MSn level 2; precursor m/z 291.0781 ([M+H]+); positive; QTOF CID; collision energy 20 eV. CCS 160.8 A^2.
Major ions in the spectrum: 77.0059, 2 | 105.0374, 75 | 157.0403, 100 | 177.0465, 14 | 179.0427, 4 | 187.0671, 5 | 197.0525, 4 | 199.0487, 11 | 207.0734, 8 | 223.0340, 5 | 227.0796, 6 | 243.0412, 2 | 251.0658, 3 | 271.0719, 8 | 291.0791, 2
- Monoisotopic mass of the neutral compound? 290.0701
- Which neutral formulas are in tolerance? C12H13F3N2OS (+2.6 ppm), C12H16FO5P (-3.8 ppm), C8H12FN6O3P (+5.4 ppm); 56 CHNOPSFCl formulas within 10 ppm
- Deduce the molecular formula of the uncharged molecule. C12H13F3N2OS
- Exercise: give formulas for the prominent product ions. 271.0719 C12H13F2N2OS+, 199.0487 C9H6F3N2+, 105.0374 C4H9OS+
- What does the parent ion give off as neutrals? FH (hydrogen fluoride) to 271.0719
- Anyone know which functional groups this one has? aniline nitrogen; nitrile; benzene ring; trifluoromethyl
- Resolved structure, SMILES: CS(=O)CCCNc1cc(C#N)ccc1C(F)(F)F
